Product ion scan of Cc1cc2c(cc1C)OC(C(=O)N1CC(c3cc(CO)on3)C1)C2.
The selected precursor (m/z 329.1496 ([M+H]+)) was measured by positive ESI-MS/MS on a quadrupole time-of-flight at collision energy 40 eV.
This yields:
91.055 [93] C7H7+
117.071 [36] C9H9+
119.087 [999] C9H11+
126.056 [163] C6H8NO2+
131.087 [33] C10H11+
147.082 [681] C10H11O+
155.083 [68] C7H11N2O2+
175.077 [39] C11H11O2+
CCS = 185.0
